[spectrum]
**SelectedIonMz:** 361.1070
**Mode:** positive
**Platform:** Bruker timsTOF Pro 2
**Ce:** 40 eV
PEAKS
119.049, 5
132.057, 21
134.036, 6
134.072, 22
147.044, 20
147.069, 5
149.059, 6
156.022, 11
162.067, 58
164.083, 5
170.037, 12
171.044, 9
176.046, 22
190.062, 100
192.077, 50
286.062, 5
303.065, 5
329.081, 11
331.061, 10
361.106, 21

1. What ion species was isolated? [M+H]+
2. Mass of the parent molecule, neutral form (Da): 360.0989
3. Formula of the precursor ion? C17H18ClN4O3+
4. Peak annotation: 329.081 C16H14ClN4O2+, 192.077 C9H10N3O2+, 190.062 C9H8N3O2+, 170.037 C8H9ClNO+, 162.067 C8H8N3O+, 147.044 C9H7O2+, 134.072 C7H8N3+, 132.057 C7H6N3+
5. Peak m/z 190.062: C9H8N3O2+
6. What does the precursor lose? CH4O (methanol) to 329.081
7. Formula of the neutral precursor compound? C17H17ClN4O3
8. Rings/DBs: 11
9. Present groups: amide, methoxy, benzene ring, pyridine, pyrazole, aryl chloride
10. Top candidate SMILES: COc1ccc(N(C)C(=O)c2cnc3c(cnn3C)c2OC)cc1Cl
